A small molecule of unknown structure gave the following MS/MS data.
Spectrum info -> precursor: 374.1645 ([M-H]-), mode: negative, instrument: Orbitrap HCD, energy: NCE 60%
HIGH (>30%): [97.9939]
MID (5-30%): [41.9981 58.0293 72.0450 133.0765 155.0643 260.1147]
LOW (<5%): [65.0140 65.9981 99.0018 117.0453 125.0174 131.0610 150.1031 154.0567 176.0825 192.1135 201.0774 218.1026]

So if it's [M-H]-, the molecule itself is 374.1645 + 1.0073 = 375.1718 Da.
With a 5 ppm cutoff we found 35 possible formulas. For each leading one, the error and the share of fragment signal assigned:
C13H25F4N5OS +0.5 ppm, 87%
C18H25N5O2S -3.0 ppm, 99%
C16H24F3N5S +3.5 ppm, 83%
C18H25N5O2S explains the most fragment signal, so it is taken as the formula (-3.0 ppm, 9 rings plus double bonds).
Assign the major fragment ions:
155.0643 C7H11N2S-, loss of C11H13N3O2
133.0765 C8H9N2-, loss of C10H15N3O2S
97.9939 C3H2N2S-, loss of C15H22N3O2
72.0450 C3H6NO-, loss of C15H18N4OS
58.0293 C2H4NO-, loss of C16H20N4OS
ID: CC(=O)NCC1CCn2ncc(C(=O)Nc3ncc(C(C)(C)C)s3)c2C1  FORMULA: C18H25N5O2S
